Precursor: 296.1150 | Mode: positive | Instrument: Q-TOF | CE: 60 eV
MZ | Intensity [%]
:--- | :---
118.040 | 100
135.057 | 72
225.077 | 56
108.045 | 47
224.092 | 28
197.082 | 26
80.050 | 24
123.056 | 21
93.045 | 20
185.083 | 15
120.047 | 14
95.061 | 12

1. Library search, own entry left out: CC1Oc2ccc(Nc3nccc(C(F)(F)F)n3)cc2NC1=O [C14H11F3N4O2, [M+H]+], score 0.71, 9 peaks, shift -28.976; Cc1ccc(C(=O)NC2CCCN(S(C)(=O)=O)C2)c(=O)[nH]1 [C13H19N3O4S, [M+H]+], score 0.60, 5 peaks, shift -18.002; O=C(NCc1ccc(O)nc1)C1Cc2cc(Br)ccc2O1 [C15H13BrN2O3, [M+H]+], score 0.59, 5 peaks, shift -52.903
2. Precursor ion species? [M+H]+
3. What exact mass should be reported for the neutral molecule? 295.1069
4. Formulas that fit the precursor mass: C12H22FNO2S2 (+0.4 ppm), C12H14FN5O3 (-1.2 ppm), C15H13N5O2 (+2.7 ppm), C12H19F2NO3S (+8.0 ppm); 29 CHNOPSFCl formulas within 10 ppm
5. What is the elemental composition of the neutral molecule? C15H13N5O2
6. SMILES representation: CC1Oc2ccc(Nc3ncnc4[nH]ccc34)cc2NC1=O
